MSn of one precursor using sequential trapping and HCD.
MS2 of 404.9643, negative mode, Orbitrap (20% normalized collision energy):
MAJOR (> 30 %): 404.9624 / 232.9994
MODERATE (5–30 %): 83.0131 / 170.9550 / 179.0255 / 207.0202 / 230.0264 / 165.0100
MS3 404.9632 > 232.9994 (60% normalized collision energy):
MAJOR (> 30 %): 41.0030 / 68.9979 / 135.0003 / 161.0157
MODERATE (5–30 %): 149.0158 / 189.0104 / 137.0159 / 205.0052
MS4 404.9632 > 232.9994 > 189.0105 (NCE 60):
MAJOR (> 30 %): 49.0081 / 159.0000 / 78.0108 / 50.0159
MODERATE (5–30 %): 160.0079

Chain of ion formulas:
C17H11BrClN2O3- -(C5H5BrN2)-> C12H6ClO3- -(CO2)-> C11H6ClO-
1. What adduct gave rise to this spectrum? [M-H]-
2. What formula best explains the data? C17H12BrClN2O3
3. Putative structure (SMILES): C(C)(=O)C1=C(O)C(=O)N(c2ccc(Br)cn2)C1c1ccc(Cl)cc1
